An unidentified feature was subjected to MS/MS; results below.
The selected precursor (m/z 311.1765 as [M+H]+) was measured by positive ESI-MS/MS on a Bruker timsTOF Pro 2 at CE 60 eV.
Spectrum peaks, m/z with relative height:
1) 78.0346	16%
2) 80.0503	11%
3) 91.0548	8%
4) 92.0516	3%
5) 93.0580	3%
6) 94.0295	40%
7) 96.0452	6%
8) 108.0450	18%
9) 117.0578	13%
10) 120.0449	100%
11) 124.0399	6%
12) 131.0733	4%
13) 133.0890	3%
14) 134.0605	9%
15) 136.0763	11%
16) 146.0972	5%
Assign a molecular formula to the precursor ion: C19H23N2O2+
State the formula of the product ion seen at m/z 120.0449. C7H6NO+
MolecularFormula: C19H22N2O2
What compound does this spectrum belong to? 5,6-dimethyl-1-(3-propoxypyridine-2-carbonyl)-2,3-dihydro-1H-indole
What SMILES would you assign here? CCCOc1cccnc1C(=O)N1CCc2cc(C)c(C)cc21
